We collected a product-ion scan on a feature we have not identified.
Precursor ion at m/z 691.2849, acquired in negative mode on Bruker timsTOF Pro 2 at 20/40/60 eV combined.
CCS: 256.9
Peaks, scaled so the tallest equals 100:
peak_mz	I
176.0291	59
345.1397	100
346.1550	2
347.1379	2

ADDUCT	[2M-H]-
FORMULA	C17H22N4O2S
SMILES	c1(NC(=O)NC(CC)C2CCOCC2)nc(-c2ccccc2)ns1
